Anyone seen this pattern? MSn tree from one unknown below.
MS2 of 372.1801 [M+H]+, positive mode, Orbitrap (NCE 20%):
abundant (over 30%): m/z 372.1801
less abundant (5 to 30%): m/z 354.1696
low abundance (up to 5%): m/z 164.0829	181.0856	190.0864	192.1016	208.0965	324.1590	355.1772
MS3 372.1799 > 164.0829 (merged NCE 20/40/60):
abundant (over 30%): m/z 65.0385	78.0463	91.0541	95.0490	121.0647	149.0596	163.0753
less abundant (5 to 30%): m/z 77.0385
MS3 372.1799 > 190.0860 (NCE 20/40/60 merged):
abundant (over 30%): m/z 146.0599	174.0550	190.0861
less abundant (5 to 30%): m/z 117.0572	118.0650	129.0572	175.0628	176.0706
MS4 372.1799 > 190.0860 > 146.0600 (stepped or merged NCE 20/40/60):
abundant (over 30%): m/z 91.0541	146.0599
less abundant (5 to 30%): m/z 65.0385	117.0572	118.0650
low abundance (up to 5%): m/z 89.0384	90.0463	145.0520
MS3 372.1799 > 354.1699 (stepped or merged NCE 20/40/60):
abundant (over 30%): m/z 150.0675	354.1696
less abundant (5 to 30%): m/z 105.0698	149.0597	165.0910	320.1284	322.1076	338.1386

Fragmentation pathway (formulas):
C21H26NO5+ -(C11H14NO3)-> C10H12O2+
C21H26NO5+ -(C10H14O3)-> C11H12NO2+ -(C2H4O)-> C9H8NO+
C21H26NO5+ -(H2O)-> C21H24NO4+
1. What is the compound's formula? C21H25NO5
2. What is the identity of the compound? Corynoxidine
3. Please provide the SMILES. COc1cc2c(cc1OC)C1Cc3ccc(OC)c(OC)c3C[N+]1([O-])CC2
